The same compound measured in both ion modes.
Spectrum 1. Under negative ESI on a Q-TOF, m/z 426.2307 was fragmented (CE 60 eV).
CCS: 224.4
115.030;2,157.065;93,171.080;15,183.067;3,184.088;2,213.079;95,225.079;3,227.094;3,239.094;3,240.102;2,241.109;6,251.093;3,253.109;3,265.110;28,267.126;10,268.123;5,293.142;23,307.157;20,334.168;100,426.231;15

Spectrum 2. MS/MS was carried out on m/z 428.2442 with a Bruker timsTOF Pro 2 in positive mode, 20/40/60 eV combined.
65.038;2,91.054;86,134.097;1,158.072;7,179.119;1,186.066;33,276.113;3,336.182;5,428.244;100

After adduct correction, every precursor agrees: 427.2380 from 426.2307 as [M-H]-, 427.2369 from 428.2442 as [M+H]+.
FORMULA	C26H29N5O
FRAGMENTS	from the [M+H]+ precursor, 336.182 C19H22N5O+, 186.066 C10H8N3O+, 158.072 C9H8N3+, 91.054 C7H7+
SMILES	Cc1nnc(-c2ccc(C(=O)N3CC4CCC3C3CN(Cc5ccccc5)CC43)cc2)[nH]1
NAME	4-benzyl-8-[4-(5-methyl-4H-1,2,4-triazol-3-yl)benzoyl]-4,8-diazatricyclo[5.2.2.0,2,6]undecane
